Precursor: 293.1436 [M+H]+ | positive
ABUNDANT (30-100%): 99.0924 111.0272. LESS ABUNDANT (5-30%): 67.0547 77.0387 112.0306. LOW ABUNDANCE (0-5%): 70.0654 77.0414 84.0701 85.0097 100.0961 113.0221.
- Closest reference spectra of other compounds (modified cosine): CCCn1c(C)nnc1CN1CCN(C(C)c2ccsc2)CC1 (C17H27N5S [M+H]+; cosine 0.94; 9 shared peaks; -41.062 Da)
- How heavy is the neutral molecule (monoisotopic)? 292.1358
- Empirical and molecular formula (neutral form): C14H20N4OS
- What's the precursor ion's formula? C14H21N4OS+
- Assign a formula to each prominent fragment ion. 111.0272 C6H7S+; 99.0924 C5H11N2+; 67.0547 C5H7+
- Propose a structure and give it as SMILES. Cc1nnc(CN2CCN(C(C)c3ccsc3)CC2)o1
- Instrument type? Bruker timsTOF Pro 2
- Which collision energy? 40 eV
- Collision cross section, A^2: 163.0
